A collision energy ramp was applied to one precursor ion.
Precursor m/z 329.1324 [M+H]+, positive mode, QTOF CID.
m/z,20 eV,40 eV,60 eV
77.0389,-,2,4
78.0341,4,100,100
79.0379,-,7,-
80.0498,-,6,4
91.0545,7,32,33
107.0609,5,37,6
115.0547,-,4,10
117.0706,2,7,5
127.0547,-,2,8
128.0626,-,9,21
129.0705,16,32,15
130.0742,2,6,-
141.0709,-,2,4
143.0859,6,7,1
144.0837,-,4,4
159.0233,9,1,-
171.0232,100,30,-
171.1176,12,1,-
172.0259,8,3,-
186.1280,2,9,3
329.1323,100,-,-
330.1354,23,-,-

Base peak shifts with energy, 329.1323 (C18H21N2O2S+) first, then 78.0341 (C5H4N+) at the top of the ramp.
Formula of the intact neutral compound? C18H20N2O2S
In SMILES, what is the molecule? c1ccccc1C1CN(S(=O)(=O)c2ccccn2)CC12CCC2
